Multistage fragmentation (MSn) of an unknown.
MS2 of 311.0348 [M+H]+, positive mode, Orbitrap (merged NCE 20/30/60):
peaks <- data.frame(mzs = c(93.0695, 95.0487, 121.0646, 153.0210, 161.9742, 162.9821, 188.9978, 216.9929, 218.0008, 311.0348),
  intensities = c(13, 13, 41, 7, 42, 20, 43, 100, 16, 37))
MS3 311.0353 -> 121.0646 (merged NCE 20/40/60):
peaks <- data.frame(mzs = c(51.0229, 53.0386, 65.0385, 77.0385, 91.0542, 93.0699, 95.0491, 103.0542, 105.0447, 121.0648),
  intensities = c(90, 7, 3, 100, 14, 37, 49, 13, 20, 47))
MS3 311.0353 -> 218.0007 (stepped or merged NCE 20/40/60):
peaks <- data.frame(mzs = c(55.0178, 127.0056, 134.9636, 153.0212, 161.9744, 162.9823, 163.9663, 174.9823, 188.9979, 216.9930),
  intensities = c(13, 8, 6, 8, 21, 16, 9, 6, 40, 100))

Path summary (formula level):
C14H13Cl2N2O2+ -(C6H4Cl2N2O)-> C8H9O+
Question: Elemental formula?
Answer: C14H12Cl2N2O2
Question: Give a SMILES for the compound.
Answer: CC(Oc1ccccc1)C(=O)Nc1ncc(Cl)cc1Cl
Question: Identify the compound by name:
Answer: N-(3,5-dichloro-2-pyridinyl)-2-phenoxypropanamide
